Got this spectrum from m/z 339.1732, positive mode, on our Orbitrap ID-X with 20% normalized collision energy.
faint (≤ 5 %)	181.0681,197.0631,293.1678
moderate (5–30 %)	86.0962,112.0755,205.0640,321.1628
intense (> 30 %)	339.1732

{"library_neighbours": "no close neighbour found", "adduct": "[M+H]+", "candidate_formulas": "C20H22F4 (+0.5 ppm), C17H26N2O3S (-1.4 ppm), C14H24F2N2O5 (+1.8 ppm); 21 CHNOPSFCl formulas within 5 ppm", "formula": "C17H26N2O3S", "rdbe": "6", "smiles": "CC(C)(C)c1ccc(S(=O)(=O)NCC(=O)N2CCCCC2)cc1"}
